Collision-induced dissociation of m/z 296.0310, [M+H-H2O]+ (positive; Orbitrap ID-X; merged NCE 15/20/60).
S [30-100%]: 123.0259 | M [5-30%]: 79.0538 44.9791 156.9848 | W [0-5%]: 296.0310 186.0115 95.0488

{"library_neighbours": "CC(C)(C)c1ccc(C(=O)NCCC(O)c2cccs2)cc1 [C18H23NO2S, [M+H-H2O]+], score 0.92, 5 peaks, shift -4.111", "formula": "C14H13ClFNO2S", "fragments": "156.9848 C7H3ClFO+; 123.0259 C7H7S+", "smiles": "O=C(NCCC(O)c1cccs1)c1c(F)cccc1Cl"}
